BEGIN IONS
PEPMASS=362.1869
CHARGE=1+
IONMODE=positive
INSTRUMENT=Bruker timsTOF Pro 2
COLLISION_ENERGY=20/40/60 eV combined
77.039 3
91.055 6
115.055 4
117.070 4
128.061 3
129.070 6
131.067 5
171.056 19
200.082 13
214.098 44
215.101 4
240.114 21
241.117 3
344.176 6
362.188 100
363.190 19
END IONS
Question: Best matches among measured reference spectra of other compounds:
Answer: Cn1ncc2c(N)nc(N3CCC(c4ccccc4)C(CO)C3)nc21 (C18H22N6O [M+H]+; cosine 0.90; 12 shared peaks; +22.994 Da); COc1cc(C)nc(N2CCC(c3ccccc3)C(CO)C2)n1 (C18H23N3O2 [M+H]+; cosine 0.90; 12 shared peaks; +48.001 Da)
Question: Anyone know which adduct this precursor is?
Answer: [M+H]+
Question: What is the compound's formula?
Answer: C22H23N3O2
Question: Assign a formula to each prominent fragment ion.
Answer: 240.114 C14H14N3O+, 214.098 C12H12N3O+, 200.082 C11H10N3O+, 171.056 C10H7N2O+, 129.070 C10H9+
Question: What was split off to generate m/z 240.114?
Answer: C8H10O
Question: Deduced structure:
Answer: c1(C2CCN(c3nccc(Oc4ccccc4)n3)CC2CO)ccccc1
